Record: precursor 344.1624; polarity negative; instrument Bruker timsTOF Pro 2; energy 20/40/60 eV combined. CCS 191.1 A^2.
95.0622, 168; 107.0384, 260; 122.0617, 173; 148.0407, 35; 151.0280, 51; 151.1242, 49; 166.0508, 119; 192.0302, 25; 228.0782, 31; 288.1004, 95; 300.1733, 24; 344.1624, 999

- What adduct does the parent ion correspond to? [M-H]-
- Formula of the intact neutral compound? C18H23N3O4
- What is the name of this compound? 4-(1-tert-butyl-5-ethyl-1H-pyrazole-4-amido)-2-methoxybenzoic acid
- Structure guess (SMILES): CCc1c(C(=O)Nc2ccc(C(=O)O)c(OC)c2)cnn1C(C)(C)C
